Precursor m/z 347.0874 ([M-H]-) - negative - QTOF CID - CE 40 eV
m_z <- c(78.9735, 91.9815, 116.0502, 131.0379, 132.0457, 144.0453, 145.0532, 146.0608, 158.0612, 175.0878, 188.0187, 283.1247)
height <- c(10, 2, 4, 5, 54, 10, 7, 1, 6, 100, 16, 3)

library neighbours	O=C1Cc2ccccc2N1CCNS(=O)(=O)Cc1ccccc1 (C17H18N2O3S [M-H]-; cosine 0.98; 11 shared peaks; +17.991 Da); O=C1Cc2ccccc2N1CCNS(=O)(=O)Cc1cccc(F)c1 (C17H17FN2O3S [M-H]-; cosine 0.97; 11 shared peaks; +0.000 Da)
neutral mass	348.0944
formula	C17H17FN2O3S
fragments	188.0187 C7H7FNO2S-; 175.0878 C10H11N2O-; 132.0457 C8H6NO-
smiles	O=C1Cc2ccccc2N1CCNS(=O)(=O)Cc1ccc(F)cc1
name	1-(4-fluorophenyl)-N-[2-(2-oxo-2,3-dihydro-1H-indol-1-yl)ethyl]methanesulfonamide
